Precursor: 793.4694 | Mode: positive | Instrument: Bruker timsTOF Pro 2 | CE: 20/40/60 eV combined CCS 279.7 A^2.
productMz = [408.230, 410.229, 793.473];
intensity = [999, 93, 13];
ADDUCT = [2M+Na]+
FORMULA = C19H35N3O3S
